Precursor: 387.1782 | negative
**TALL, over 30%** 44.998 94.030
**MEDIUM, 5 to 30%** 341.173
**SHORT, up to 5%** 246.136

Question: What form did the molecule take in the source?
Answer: [M+HCOO]-
Question: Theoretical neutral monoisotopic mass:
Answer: 342.1804
Question: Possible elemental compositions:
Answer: C17H22N6O2 (-1.2 ppm), C9H24ClFN10O (-2.1 ppm), C15H31ClO6 (-2.7 ppm), C14H28F2N2O3S (+3.3 ppm); 22 CHNOPSFCl formulas within 5 ppm
Question: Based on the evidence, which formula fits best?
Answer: C17H22N6O2
Question: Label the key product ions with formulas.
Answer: 341.173 C17H21N6O2-; 246.136 C12H16N5O-; 94.030 C5H4NO-
Question: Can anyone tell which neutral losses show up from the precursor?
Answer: CH2O2 (formic acid from the adduct) to 341.173
Question: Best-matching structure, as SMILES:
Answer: Cc1nc2n(n1)CC(NC(=O)N1CCC(Oc3ccncc3)C1)CC2
Question: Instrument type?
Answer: Orbitrap ID-X
Question: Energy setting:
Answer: 20% (normalized)
